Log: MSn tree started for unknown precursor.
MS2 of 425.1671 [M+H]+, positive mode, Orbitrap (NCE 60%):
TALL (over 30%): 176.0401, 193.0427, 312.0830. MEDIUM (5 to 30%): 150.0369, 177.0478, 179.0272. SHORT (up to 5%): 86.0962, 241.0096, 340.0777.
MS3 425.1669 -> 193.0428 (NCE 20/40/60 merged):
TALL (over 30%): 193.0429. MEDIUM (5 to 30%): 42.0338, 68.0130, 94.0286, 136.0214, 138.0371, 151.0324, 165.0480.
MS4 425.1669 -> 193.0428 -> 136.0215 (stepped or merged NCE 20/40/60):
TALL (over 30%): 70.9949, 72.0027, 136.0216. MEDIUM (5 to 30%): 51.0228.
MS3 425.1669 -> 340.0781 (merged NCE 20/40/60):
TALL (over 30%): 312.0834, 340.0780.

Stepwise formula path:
C19H29N4O3S2+ -(C10H20N2O2S)-> C9H9N2OS+ -(C2H3NO)-> C7H6NS+
C19H29N4O3S2+ -(C5H11N)-> C14H18N3O3S2+
- Which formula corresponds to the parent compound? C19H28N4O3S2
- Top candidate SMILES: CCCN(C)S(=O)(=O)c1cc(-c2nc(C)cs2)n(CC(=O)N2CCCCC2)c1
- What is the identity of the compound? N-METHYL-5-(4-METHYL-1,3-THIAZOL-2-YL)-1-[2-OXO-2-(PIPERIDIN-1-YL)ETHYL]-N-PROPYL-1H-PYRROLE-3-SULFONAMIDE
